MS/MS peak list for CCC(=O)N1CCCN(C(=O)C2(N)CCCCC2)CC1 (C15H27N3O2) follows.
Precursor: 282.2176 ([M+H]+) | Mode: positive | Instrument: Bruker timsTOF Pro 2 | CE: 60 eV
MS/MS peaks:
mz,intensity,formula
101.108,3,C5H13N2+
98.097,100,C6H12N+
81.070,25,C6H9+
79.055,9,C6H7+
77.039,2,
CCS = 162.1
